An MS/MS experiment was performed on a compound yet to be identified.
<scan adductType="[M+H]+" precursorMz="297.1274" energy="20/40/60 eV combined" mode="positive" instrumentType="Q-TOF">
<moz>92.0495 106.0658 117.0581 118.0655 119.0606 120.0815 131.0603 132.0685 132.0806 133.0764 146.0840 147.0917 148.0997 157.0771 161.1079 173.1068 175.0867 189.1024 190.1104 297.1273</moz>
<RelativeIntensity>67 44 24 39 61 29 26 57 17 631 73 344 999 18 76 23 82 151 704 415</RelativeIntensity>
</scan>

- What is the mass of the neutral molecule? 296.1195
- Formula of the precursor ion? C14H21N2O3S+
- Identify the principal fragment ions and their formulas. 190.1104 C11H14N2O+; 189.1024 C11H13N2O+; 175.0867 C10H11N2O+; 161.1079 C10H13N2+; 148.0997 C9H12N2+; 147.0917 C9H11N2+; 146.0840 C9H10N2+; 133.0764 C8H9N2+
- m/z 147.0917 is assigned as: C9H11N2+
- The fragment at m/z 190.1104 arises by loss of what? C3H7O2S
- Which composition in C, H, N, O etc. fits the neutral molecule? C14H20N2O3S
- RDBE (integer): 6
- What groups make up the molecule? amide, sulfone, aniline nitrogen, benzene ring
- Propose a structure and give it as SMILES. CCCS(=O)(=O)CC(=O)N1CCN(C)c2ccccc21
- Identify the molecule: 1-(4-methyl-1,2,3,4-tetrahydroquinoxalin-1-yl)-2-(propane-1-sulfonyl)ethan-1-one
